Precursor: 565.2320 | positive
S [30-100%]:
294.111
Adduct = [2M+Na]+
Formula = C16H17NO3
Rdbe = 9
Instrument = Bruker timsTOF Pro 2
Collision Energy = 20/40/60 eV combined
Ccs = 224.2
